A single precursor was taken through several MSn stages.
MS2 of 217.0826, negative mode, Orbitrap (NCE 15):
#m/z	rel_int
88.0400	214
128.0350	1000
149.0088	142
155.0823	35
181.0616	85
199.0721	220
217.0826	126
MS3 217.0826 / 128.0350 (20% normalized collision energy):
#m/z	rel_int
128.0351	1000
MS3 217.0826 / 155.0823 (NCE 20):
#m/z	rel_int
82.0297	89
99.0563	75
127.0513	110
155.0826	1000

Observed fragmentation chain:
C8H13N2O5-, minus C3H7NO2 gives C5H6NO3-
C8H13N2O5-, minus CH2O3 gives C7H11N2O2-
Question: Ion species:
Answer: [M-H]-
Question: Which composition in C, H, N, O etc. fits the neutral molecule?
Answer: C8H14N2O5
Question: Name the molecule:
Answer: Gamma-Glutamylalanine
Question: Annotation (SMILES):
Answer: CC(NC(=O)CCC(N)C(=O)O)C(=O)O
